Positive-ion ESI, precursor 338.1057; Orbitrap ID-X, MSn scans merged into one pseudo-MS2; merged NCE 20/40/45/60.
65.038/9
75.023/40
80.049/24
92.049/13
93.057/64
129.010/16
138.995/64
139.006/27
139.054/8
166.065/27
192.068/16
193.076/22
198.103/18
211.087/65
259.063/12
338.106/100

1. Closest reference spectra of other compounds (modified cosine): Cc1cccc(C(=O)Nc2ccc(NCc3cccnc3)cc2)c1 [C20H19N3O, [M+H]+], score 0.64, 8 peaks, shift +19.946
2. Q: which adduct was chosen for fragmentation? [M+H]+
3. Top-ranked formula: C19H16ClN3O
4. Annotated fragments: 211.087 C13H11N2O+, 166.065 C12H8N+, 138.995 C7H4ClO+, 93.057 C6H7N+, 75.023 C6H3+
5. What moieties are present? amide, aniline nitrogen, benzene ring, pyridine, aryl chloride
6. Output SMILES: O=C(Nc1cccc(NCc2ccncc2)c1)c1ccccc1Cl
